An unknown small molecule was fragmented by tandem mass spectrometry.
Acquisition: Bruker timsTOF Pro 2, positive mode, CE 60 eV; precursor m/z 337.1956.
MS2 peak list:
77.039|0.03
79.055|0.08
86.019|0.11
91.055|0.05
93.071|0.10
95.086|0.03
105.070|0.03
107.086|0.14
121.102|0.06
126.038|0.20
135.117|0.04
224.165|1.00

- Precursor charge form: [M+H]+
- Neutral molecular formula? C18H28N2O2S
- Structure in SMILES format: OC(=O)CC1CCC2(CC1)CCN(Cc1nc(C)c(C)s1)CC2
- Name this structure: 2-{3-[(4,5-dimethyl-1,3-thiazol-2-yl)methyl]-3-azaspiro[5.5]undecan-9-yl}acetic acid
